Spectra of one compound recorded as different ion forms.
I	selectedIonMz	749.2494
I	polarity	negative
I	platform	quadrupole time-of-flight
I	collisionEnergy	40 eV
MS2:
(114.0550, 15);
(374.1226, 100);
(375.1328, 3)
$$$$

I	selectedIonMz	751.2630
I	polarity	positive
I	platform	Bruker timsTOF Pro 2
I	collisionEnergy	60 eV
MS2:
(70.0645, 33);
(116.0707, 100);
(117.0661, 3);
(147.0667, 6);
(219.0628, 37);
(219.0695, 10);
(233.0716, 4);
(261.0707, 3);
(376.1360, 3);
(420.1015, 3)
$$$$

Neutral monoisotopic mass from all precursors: 375.1283 from 749.2494 as [2M-H]-, 375.1279 from 751.2630 as [2M+H]+.
{"formula": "C17H20F3NO5", "fragments": "from the [2M-H]- precursor, 374.1226 C17H19F3NO5-; 114.0550 C5H8NO2-", "smiles": "COc1cc(CCC(=O)N2CCCC2C(=O)O)ccc1OCC(F)(F)F"}
